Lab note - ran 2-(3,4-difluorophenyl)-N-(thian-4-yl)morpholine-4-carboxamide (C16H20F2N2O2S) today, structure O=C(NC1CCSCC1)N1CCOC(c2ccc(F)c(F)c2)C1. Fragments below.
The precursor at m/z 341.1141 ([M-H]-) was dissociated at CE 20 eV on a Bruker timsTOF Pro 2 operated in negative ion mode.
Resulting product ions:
**+++ (>30%)** 158.0613, 198.0746
**++ (5-30%)** 141.0124, 141.0171, 155.0316, 158.0660, 168.0623, 168.0654, 178.0654, 178.0699
**+ (<5%)** 142.0227, 168.0578, 341.1108
Ion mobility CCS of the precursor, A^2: 180.2
